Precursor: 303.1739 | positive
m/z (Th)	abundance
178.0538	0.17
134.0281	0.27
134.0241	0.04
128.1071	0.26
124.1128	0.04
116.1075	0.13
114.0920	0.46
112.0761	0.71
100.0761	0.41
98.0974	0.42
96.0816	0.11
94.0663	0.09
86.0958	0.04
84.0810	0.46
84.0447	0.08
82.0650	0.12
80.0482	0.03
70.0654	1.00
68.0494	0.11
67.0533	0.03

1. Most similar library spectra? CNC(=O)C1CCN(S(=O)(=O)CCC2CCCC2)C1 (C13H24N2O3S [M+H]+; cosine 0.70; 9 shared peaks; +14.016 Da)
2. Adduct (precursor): [M+H]+
3. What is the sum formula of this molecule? C14H26N2O3S
4. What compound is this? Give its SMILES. CC1CN(S(=O)(=O)N(CC2CC2)CC2CC2)C(C)CO1
5. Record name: N,N-bis(cyclopropylmethyl)-2,5-dimethylmorpholine-4-sulfonamide
6. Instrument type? Bruker timsTOF Pro 2
7. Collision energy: 40 eV
8. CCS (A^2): 163.7
